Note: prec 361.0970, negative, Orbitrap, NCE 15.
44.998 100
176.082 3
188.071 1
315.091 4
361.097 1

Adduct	[M+HCOO]-
Neutral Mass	316.0994
Candidate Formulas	C13H18FN2O4P (-0.1 ppm), C15H16N4O2S (-1.9 ppm), C14H20O6S (+2.3 ppm); 27 CHNOPSFCl formulas within 5 ppm
Formula	C15H16N4O2S
Smiles	c1(CNC(=O)NCc2ccc(-c3ccnn3C)o2)cccs1
